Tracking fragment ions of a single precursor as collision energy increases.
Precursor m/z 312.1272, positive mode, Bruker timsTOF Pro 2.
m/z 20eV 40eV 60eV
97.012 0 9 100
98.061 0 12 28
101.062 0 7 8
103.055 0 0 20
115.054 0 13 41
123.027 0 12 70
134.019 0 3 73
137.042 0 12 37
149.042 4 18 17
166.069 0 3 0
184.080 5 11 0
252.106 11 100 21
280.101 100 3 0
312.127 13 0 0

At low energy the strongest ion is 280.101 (C14H18NO3S+), but at high energy 97.012 (C5H5S+) outgrows it.
1. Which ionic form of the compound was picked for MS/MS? [M+H]+
2. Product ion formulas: 280.101 C14H18NO3S+, 252.106 C13H18NO2S+, 184.080 C9H14NOS+, 149.042 C9H9S+, 137.042 C8H9S+, 134.019 C8H6S+, 123.027 C7H7S+, 98.061 C5H8NO+
3. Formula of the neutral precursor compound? C15H21NO4S
4. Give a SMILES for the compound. COC(=O)CCCC(=O)N1CC(CO)C(c2ccsc2)C1
5. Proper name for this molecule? methyl 5-[(3S,4R)-3-(hydroxymethyl)-4-(thiophen-3-yl)pyrrolidin-1-yl]-5-oxopentanoate
